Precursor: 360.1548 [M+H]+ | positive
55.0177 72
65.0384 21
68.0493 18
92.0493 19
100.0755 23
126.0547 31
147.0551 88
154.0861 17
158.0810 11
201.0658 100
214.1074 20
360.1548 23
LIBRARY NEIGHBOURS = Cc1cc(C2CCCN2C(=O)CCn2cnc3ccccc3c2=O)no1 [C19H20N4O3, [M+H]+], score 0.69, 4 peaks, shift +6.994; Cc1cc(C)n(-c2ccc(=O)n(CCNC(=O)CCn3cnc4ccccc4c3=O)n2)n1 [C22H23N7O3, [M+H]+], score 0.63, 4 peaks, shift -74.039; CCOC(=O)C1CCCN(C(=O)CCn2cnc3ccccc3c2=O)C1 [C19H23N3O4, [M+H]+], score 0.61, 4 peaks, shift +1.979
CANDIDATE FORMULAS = C18H21N3O5 (-1.7 ppm), C18H24ClF2NO2 (+3.2 ppm), C11H21N9O3S (-3.6 ppm), C12H26ClN3O7 (+4.4 ppm); 33 CHNOPSFCl formulas within 5 ppm
FORMULA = C18H21N3O5
FRAGMENTS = 201.0658 C11H9N2O2+; 147.0551 C8H7N2O+; 55.0177 C3H3O+
SMILES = COC(=O)C1CC(OC)CN1C(=O)CCn1cnc2ccccc2c1=O
INSTRUMENT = Orbitrap ID-X, MSn scans merged into one pseudo-MS2
COLLISION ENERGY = NCE 20/30/40/60 merged
